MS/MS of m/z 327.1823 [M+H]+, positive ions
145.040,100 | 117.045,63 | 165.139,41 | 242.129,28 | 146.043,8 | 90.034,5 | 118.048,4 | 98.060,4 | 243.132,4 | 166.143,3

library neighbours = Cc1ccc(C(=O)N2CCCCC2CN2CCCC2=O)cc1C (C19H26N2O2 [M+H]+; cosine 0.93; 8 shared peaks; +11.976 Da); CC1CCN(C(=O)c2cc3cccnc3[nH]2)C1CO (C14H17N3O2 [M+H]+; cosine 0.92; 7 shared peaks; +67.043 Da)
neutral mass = 326.1743
formula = C18H22N4O2
precursor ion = C18H23N4O2+
fragments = 242.129 C14H16N3O+; 165.139 C10H17N2+; 145.040 C8H5N2O+; 117.045 C7H5N2+; 98.060 C5H8NO+; 90.034 C6H4N+
smiles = O=C1CCCN1CC1CCCCN1C(=O)c1cc2cccn2cn1
name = 1-[(1-{pyrrolo[1,2-c]pyrimidine-3-carbonyl}piperidin-2-yl)methyl]pyrrolidin-2-one
instrument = Bruker timsTOF Pro 2
collision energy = 40 eV
ccs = 175.4
